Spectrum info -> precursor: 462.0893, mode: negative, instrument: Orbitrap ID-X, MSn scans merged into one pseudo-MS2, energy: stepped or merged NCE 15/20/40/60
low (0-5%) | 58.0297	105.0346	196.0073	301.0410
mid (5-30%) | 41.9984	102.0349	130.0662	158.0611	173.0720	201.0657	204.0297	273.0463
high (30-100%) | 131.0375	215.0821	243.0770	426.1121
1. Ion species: [M+Cl]-
2. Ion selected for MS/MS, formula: C21H21ClN3O5S-
3. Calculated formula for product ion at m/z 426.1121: C21H20N3O5S-
4. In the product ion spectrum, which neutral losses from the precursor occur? ClH (hydrogen chloride) to 426.1121
5. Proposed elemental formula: C21H21N3O5S
6. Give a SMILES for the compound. COc1ccc(-c2c(C)noc2NC(C)=O)cc1S(=O)(=O)N1CCc2ccccc21
7. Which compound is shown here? N-{4-[3-(2,3-DIHYDRO-1H-INDOLE-1-SULFONYL)-4-METHOXYPHENYL]-3-METHYL-1,2-OXAZOL-5-YL}ACETAMIDE
